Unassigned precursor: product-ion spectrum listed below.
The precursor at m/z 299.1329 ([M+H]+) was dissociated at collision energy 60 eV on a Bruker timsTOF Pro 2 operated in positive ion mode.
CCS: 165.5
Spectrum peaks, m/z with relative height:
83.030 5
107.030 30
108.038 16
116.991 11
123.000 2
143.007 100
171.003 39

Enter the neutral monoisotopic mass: 298.1248. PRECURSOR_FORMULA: C15H21ClFN2O+. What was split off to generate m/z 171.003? C7H16N2. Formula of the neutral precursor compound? C15H20ClFN2O. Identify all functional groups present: amide; secondary amine; benzene ring; piperidine; aryl fluoride; aryl chloride. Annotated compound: {[1-(2-chloro-4-fluoro-5-methylbenzoyl)piperidin-4-yl]methyl}(methyl)amine. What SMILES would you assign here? CNCC1CCN(C(=O)c2cc(C)c(F)cc2Cl)CC1.
